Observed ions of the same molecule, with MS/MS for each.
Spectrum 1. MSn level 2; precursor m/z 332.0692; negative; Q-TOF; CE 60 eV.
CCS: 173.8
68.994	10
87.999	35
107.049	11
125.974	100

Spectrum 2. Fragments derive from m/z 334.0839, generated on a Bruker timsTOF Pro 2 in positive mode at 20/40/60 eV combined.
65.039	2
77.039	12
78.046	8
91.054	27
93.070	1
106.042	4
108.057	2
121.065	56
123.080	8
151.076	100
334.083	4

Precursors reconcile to 333.0765 from 332.0692 as [M-H]-; 333.0766 from 334.0839 as [M+H]+.
1. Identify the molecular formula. C13H14F3N3O2S
2. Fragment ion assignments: from the [M+H]+ precursor, 151.076 C9H11O2+, 123.080 C8H11O+, 121.065 C8H9O+, 91.054 C7H7+, 77.039 C6H5+
3. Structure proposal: FC(F)(F)Cc1nnc(NCc2cc(OC)ccc2OC)s1
